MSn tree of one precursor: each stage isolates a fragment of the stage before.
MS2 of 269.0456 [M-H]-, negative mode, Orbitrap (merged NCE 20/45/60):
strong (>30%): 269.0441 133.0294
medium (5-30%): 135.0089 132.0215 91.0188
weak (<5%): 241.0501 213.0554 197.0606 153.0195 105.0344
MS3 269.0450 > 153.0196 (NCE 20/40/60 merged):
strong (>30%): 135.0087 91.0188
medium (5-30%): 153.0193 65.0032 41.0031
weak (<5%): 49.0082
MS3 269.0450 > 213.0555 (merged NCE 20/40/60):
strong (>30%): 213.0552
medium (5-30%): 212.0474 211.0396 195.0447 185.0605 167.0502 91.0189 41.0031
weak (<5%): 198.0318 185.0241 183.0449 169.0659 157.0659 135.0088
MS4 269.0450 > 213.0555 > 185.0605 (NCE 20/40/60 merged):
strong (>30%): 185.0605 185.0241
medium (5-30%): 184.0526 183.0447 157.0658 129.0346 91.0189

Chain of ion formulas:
C15H9O5- -(C2O2)-> C13H9O3- -(CO)-> C12H9O2-
1. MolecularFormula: C15H10O5
2. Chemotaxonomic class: Flavonoids / Flavones
3. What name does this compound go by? 7,3',4'-Trihydroxyflavone
4. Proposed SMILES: O=c1cc(-c2ccc(O)c(O)c2)oc2cc(O)ccc12
